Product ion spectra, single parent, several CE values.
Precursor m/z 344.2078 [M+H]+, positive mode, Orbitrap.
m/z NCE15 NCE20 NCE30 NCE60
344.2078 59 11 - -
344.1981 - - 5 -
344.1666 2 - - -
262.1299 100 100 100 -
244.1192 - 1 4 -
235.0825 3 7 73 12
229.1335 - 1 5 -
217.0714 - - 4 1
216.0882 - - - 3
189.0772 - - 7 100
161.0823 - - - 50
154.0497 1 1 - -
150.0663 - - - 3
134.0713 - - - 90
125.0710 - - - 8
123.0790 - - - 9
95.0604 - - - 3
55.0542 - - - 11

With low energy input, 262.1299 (C12H16N5O2+) is the prominent product ion; with high energy input, 189.0772 (C9H9N4O+) is.
What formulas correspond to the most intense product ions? 262.1299 C12H16N5O2+, 189.0772 C9H9N4O+, 161.0823 C8H9N4+, 134.0713 C7H8N3+, 55.0542 C4H7+. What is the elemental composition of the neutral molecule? C18H25N5O2. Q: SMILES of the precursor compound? CCN(C(=O)c1cc(=O)n(-c2nc(C)cc(C)n2)[nH]1)C1CCCCC1.
